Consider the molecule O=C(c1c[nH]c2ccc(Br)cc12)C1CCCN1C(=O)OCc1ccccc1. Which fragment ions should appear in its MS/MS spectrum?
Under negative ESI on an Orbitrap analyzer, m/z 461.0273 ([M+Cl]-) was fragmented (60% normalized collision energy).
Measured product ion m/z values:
	78.9183 <1.00> [Br-]
	193.9606 <0.04> [C8H5BrN-]
	217.9608 <0.05> [C10H5BrN-]
	220.9480 <0.10>
	221.9558 <0.02> [C9H5BrNO-]
	244.9720 <0.28> [C11H6BrN2-]
	260.9669 <0.03> [C11H6BrN2O-]
	273.0031 <0.05> [C13H10BrN2-]
	288.9988 <0.05> [C13H10BrN2O-]
	425.0528 <0.09>
